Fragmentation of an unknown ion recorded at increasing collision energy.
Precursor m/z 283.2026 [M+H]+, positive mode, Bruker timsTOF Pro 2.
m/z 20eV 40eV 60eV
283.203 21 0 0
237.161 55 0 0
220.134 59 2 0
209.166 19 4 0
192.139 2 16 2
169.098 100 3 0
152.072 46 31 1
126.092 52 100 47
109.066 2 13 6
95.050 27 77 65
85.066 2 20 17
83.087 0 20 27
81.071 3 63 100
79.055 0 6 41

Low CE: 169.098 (C8H13N2O2+) most intense. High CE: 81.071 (C6H9+) most intense.
Question: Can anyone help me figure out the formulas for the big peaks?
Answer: 237.161 C13H21N2O2+; 220.134 C13H18NO2+; 209.166 C12H21N2O+; 192.139 C12H18NO+; 169.098 C8H13N2O2+; 152.072 C8H10NO2+; 126.092 C7H12NO+; 109.066 C7H9O+
Question: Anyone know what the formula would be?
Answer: C15H26N2O3
Question: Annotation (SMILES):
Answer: CCOC1(C(=O)NC2CCCC(C(N)=O)C2)CCCC1
